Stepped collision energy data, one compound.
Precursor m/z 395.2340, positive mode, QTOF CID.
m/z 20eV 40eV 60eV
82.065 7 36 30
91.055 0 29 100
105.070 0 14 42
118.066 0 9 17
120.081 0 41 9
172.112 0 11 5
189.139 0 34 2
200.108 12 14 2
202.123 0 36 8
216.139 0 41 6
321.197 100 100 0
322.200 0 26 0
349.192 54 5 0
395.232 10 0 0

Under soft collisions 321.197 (C21H25N2O+) leads; under hard collisions 91.055 (C7H7+) leads.
So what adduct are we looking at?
[M+H]+
Molecular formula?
C24H30N2O3
Report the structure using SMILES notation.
CCOC(C(=O)N1CCC(NC(=O)CCc2ccccc2)CC1)c1ccccc1
What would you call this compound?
N-[1-(2-ethoxy-2-phenylacetyl)piperidin-4-yl]-3-phenylpropanamide
